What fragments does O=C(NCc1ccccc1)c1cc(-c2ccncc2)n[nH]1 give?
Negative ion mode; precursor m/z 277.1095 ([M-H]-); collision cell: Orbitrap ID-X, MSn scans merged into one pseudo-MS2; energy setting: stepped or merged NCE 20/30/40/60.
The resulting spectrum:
40.0190 <58>, 65.0144 <99>, 116.0507 <110>, 144.0567 <999>, 277.1095 <212>
